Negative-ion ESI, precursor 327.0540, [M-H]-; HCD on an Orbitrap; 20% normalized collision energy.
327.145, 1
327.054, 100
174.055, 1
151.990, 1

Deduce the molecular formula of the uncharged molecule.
C17H13ClN2O3
